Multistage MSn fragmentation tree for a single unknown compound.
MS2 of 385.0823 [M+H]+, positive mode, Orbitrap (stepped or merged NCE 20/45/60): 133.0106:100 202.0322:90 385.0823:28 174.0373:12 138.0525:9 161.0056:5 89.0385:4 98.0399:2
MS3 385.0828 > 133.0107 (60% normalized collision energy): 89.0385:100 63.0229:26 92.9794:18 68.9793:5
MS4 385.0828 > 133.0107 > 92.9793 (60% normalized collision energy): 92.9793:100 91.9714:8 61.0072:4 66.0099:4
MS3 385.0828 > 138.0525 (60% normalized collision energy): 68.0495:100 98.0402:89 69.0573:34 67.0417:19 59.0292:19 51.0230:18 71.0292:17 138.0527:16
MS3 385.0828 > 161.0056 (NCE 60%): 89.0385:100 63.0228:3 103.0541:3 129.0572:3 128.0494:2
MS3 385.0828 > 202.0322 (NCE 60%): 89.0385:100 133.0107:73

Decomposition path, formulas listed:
C17H16F3N2O3S+ -(C12H9NO3S)-> C5H7F3N+
C17H16F3N2O3S+ -(C6H8F3NO2)-> C11H8NOS+
1. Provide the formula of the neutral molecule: C17H15F3N2O3S
2. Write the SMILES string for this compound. Cc1nc(-c2ccccc2)c(C(=O)N2CC(C(=O)O)C(C(F)(F)F)C2)s1
